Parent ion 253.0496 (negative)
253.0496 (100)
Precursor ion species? [M-H]-. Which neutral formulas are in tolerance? C7H14N2O6S (-1.5 ppm), C13H12F2OS (-3.2 ppm), C7H11F5O4 (-3.4 ppm), C15H10O4 (-4.1 ppm); 16 CHNOPSFCl formulas within 5 ppm. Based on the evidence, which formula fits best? C15H10O4. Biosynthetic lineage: Shikimates and Phenylpropanoids > Flavonoids > Flavones. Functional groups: phenol; benzene ring. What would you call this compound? 7,4'-Dihydroxyflavone. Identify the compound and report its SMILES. O=c1cc(-c2ccc(O)cc2)oc2cc(O)ccc12. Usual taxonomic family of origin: Fabaceae. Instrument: Orbitrap ID-X. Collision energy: 20% (normalized).
